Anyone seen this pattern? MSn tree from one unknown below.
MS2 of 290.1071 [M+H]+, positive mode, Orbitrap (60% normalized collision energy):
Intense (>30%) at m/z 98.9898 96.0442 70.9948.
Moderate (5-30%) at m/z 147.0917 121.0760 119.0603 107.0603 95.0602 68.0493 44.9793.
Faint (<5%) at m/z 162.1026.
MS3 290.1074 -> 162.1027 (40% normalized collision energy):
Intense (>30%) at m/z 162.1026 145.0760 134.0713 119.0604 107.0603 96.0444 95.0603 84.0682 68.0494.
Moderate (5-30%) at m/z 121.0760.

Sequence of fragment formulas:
C13H16N5OS+ -(C4H4N2OS)-> C9H12N3+
{"formula": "C13H15N5OS", "smiles": "Cc1nnsc1C(=O)N1CCN(c2ccccn2)CC1"}
